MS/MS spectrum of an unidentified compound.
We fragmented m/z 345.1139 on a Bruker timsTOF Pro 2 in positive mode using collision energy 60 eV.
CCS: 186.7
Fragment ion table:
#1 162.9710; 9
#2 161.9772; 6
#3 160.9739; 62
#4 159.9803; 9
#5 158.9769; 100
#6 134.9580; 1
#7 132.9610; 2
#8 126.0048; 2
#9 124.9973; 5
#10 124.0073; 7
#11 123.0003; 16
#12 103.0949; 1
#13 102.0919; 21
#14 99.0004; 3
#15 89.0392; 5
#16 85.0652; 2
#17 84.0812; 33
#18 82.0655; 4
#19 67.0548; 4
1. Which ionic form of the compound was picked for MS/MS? [M+H]+
2. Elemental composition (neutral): C16H22Cl2N2O2
3. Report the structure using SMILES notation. CCCC(NC(=O)N1CCCC1CO)c1ccc(Cl)c(Cl)c1
4. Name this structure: N-[1-(3,4-dichlorophenyl)butyl]-2-(hydroxymethyl)pyrrolidine-1-carboxamide
